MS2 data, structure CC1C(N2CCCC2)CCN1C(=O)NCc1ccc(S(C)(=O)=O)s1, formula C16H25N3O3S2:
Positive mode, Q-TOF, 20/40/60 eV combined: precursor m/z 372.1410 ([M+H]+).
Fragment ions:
372.1413 100
181.1337 64
174.9886 5
155.1545 8
153.1024 11
138.1282 12
127.1237 4
113.0060 11
110.0967 8
84.0811 42
82.0656 3
70.0655 3
